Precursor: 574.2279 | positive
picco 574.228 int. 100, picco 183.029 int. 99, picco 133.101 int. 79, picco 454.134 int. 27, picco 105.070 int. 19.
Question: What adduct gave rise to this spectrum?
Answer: [M+H]+
Question: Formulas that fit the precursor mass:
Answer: C25H31F4N5O6 (-0.7 ppm), C18H37ClF4N7O5P (-2.1 ppm), C33H35NO6S (+3.7 ppm), C20H35Cl2F6N7O (+3.8 ppm), C20H42F2NO11PS (+3.8 ppm); 253 CHNOPSFCl formulas within 5 ppm
Question: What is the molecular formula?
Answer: C33H35NO6S
Question: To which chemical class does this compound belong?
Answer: Anilides
Question: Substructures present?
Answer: amide, sulfone, phenol, benzene ring
Question: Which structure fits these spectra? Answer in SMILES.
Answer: CC(C)c1ccccc1Cc1cc(C(=O)Nc2ccc(S(=O)(=O)c3ccccc3C(C)(C)C)cc2)c(O)c(O)c1O
Question: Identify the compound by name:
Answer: TW-37
Question: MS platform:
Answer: Orbitrap ID-X
Question: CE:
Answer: NCE 20
